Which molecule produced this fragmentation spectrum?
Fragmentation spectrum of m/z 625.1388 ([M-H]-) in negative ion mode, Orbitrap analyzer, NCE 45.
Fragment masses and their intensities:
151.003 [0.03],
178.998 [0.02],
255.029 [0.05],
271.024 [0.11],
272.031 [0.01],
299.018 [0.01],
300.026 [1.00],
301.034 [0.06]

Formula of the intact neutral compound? C27H30O17. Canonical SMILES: OC1C(CO)OC(OC2C(Oc3c(-c4ccc(O)c(O)c4)oc4cc(O)cc(O)c4c3=O)OC(CO)C(O)C2O)C(O)C1O. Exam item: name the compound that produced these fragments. Baimaside.
